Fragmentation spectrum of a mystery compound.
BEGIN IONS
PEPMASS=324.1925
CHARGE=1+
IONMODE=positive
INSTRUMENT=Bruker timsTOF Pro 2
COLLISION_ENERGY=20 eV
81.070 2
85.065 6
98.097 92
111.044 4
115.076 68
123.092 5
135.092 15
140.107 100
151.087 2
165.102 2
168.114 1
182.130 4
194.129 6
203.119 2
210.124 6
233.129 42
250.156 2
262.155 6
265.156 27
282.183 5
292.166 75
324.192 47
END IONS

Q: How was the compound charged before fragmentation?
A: [M+H]+
Q: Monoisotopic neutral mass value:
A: 323.1845
Q: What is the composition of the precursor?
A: C16H26N3O4+
Q: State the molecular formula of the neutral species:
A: C16H25N3O4
Q: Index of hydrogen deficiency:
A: 6
Q: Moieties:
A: amide, methoxy
Q: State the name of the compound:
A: N-{1-[5-(4-methoxyoxan-4-yl)-1,2,4-oxadiazol-3-yl]cyclohexyl}acetamide
Q: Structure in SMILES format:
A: COC1(c2nc(C3(NC(C)=O)CCCCC3)no2)CCOCC1
